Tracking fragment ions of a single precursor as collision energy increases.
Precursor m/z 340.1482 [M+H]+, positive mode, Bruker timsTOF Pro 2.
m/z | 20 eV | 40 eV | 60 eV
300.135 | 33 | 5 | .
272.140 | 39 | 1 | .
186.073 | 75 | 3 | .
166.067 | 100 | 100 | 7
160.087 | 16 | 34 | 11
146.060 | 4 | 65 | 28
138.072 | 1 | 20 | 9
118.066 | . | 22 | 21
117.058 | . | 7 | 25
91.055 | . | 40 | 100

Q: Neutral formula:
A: C16H19F2N3O3
Q: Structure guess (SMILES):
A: n1c(CNc2c(C)cccc2OC(F)F)noc1C1CCOCC1
